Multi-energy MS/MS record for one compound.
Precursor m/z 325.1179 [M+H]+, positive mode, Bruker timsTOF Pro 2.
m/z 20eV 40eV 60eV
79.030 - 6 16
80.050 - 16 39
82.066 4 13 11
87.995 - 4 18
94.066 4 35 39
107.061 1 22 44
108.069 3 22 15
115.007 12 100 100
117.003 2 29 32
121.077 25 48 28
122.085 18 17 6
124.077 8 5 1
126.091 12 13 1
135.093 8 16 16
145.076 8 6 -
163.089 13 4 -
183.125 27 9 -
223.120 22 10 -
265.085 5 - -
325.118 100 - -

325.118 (C13H18ClN6O2+) dominates at low energy and 115.007 (C4H4ClN2+) at high energy.
{"fragments": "223.120 C10H15N4O2+; 183.125 C8H15N4O+; 126.091 C7H12NO+; 122.085 C7H10N2+; 121.077 C7H9N2+; 115.007 C4H4ClN2+; 108.069 C6H8N2+; 107.061 C6H7N2+", "formula": "C13H17ClN6O2", "smiles": "COC1CN(C(=O)Cn2cc(Cl)cn2)CC1c1cn(C)nn1"}
